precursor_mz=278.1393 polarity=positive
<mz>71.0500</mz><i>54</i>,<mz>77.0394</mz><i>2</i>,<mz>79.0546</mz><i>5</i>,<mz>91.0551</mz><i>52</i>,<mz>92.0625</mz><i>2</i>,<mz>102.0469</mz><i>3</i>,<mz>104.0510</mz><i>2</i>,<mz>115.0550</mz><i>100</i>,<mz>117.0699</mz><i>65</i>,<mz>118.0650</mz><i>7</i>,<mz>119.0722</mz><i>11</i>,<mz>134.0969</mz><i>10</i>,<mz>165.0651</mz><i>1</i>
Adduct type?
[M+H]+
What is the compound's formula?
C15H19NO4
Give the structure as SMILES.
CC(CNC(=O)C1CCCO1)(C(=O)O)c1ccccc1
Library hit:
2-methyl-3-{[(2S)-oxolan-2-yl]formamido}-2-phenylpropanoic acid
MS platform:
Bruker timsTOF Pro 2
Energy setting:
60 eV
CCS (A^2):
159.7
